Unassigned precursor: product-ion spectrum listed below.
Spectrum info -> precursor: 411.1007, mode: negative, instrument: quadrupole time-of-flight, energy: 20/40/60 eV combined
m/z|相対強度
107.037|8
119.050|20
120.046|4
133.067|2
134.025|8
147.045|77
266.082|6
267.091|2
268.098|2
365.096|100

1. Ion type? [M+HCOO]-
2. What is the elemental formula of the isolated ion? C21H19N2O5S-
3. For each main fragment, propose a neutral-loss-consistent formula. 365.096 C20H17N2O3S-, 147.045 C9H7O2-, 119.050 C8H7O-
4. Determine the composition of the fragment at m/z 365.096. C20H17N2O3S-
5. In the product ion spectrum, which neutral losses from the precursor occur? CH2O2 (formic acid from the adduct) to 365.096
6. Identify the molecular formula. C20H18N2O3S
7. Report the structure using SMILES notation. O=C(Nc1cccc(OCc2cscn2)c1)C1COc2ccccc2C1
